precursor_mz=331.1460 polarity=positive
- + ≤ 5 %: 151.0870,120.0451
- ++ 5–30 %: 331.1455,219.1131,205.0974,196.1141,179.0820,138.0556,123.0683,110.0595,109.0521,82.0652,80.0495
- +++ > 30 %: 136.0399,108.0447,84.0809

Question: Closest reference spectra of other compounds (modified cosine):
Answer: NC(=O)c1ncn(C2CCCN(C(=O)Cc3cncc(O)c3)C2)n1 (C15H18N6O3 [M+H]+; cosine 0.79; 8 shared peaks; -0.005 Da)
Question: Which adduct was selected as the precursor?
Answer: [M+H]+
Question: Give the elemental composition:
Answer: C18H19FN2O3
Question: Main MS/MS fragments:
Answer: 136.0399 C7H6NO2+; 108.0447 C6H6NO+; 84.0809 C5H10N+
Question: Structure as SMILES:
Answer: Cc1cc(=O)[nH]cc1C(=O)N1CCC(Oc2ccccc2F)CC1
Question: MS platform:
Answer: Bruker timsTOF Pro 2
Question: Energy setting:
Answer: 40 eV
Question: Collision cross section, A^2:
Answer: 180.0
